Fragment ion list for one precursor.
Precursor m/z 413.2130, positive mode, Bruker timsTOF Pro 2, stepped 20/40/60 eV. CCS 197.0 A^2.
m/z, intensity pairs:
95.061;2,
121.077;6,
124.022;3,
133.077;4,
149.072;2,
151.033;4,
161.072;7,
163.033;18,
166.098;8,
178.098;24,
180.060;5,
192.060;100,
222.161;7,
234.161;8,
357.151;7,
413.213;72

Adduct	[M+H]+
Formula	C21H28N6OS
Rdbe	11
Smiles	Cc1nc(NCC2CC(=O)N(C(C)(C)C)C2c2cnn(C)c2)c2c(C)csc2n1
